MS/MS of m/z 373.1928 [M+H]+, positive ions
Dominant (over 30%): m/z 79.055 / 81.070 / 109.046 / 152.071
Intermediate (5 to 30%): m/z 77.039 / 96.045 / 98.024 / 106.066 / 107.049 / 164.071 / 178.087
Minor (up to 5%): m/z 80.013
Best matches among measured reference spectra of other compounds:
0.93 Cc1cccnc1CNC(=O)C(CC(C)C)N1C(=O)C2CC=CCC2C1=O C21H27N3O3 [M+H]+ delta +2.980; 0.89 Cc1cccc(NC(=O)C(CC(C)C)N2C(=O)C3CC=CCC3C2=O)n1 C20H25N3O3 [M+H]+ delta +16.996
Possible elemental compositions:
C21H25FN2O3 (+1.6 ppm), C18H30Cl2N4 (+2.1 ppm), C16H34ClO5P (+6.1 ppm), C16H23F3N6O (-8.1 ppm); 71 CHNOPSFCl formulas within 10 ppm
Elemental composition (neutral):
C21H25FN2O3
Proposed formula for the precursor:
C21H26FN2O3+
Which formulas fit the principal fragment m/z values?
109.046 C7H6F+; 107.049 C7H7O+; 106.066 C7H8N+; 98.024 C4H4NO2+; 96.045 C5H6NO+; 81.070 C6H9+; 79.055 C6H7+; 77.039 C6H5+
Detected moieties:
amide, imide, benzene ring, aryl fluoride
Annotated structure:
CC(C)CC(C(=O)NCc1ccccc1F)N1C(=O)C2CC=CCC2C1=O
Instrument:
Bruker timsTOF Pro 2
Collision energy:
60 eV
CCS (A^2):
187.7
